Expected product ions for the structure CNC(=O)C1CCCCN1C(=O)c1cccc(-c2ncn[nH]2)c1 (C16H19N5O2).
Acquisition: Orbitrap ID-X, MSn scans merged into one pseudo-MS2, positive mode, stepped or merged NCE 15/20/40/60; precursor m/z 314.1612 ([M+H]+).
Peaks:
# large
144.0556,172.0506,255.1241,283.1191
# medium
90.0338,117.0447
# small
63.0229,89.0386,135.0553
